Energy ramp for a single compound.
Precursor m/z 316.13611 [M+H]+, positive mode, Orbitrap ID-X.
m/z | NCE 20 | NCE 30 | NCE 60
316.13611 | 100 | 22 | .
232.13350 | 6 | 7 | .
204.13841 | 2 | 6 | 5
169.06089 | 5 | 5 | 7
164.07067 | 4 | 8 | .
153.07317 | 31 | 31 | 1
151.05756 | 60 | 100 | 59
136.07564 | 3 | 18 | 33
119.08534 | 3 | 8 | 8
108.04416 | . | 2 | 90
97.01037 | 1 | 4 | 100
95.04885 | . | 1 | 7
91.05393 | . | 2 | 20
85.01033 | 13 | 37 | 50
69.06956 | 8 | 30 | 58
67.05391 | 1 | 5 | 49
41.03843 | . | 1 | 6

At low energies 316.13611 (C18H22NO2S+) dominates the spectrum; 97.01037 (C5H5S+) does so at high energies.
fragments	153.07317 C9H13S+; 151.05756 C9H11S+; 136.07564 C8H10NO+; 108.04416 C6H6NO+; 97.01037 C5H5S+; 91.05393 C7H7+; 85.01033 C4H5S+; 69.06956 C5H9+
formula	C18H21NO2S
smiles	CCOc1ccc(NC(=O)C2(c3cccs3)CCCC2)cc1
